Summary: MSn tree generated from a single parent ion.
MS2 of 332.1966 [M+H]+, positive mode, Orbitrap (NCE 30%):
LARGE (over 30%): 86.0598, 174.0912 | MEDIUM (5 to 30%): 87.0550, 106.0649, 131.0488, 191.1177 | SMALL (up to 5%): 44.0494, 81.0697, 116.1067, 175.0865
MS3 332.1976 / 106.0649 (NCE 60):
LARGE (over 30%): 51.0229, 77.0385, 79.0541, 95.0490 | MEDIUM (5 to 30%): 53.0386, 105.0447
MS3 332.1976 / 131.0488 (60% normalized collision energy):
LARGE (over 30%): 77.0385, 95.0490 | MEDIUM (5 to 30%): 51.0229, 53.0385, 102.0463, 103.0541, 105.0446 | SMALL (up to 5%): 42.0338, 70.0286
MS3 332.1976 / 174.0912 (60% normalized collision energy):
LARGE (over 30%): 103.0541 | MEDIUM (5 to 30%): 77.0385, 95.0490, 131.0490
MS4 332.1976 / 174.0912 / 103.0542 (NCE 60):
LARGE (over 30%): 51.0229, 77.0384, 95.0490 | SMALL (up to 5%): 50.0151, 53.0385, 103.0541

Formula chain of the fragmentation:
C18H26N3O3+, minus C11H18N2O3 gives C7H8N+
C18H26N3O3+, minus C9H19N3O2 gives C9H7O+
C18H26N3O3+, minus C7H14N2O2 gives C11H12NO+, minus C3H5NO gives C8H7+
formula: C18H25N3O3
smiles: O=C1CC(c2ccccc2)N(C(=O)NC2CCC(O)CC2)CCN1
